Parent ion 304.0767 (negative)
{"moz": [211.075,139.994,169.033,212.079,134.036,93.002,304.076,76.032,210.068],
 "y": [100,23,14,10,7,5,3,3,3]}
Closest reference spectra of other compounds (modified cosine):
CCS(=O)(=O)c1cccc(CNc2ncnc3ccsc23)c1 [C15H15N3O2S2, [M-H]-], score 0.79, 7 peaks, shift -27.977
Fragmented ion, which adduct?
[M-H]-
Neutral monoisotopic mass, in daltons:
305.0834
Proposed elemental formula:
C14H15N3O3S
Proposed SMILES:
CCS(=O)(=O)c1ccc(C(=O)Nc2ccnc(C)n2)cc1
Instrument:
Bruker timsTOF Pro 2
CE:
40 eV
CCS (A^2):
174.7
